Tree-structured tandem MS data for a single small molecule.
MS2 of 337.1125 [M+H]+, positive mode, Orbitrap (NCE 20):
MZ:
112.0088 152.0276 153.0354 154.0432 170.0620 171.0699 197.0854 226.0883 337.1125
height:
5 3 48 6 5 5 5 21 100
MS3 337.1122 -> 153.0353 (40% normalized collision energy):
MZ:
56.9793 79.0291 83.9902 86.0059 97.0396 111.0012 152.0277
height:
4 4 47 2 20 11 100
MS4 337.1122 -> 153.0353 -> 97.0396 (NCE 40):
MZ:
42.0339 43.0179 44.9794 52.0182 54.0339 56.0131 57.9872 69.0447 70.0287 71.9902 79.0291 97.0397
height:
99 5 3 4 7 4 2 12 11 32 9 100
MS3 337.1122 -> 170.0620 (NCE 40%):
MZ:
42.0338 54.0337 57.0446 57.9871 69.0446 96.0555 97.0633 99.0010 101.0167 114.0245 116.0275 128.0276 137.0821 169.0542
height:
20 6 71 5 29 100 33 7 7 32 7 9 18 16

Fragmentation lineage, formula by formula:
C15H18FN4O2S+ -(C7H12N4S)-> C8H6FO2+
C15H18FN4O2S+ -(C7H9N3S)-> C8H9FNO2+
Formula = C15H17FN4O2S
Smiles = Cc1nnc(N2CC(NC(=O)C(C)Oc3ccccc3F)C2)s1
